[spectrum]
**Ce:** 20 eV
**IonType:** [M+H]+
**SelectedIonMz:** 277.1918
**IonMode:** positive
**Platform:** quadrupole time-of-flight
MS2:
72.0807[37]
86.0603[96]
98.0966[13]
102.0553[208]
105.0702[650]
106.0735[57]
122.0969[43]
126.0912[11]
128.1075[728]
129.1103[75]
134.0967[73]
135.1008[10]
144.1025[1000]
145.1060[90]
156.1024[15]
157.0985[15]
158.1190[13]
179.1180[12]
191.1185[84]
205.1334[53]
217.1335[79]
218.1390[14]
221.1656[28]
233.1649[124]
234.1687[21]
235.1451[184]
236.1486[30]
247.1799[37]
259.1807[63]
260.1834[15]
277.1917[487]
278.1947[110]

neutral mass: 276.1838
precursor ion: C16H25N2O2+
fragments: 144.1025 C7H14NO2+, 128.1075 C7H14NO+, 105.0702 C8H9+
formula: C16H24N2O2
rdbe: 6
groups: amide; tertiary amine; benzene ring
smiles: Cc1cccc(CNC(=O)CN(C(C)C)C2COC2)c1
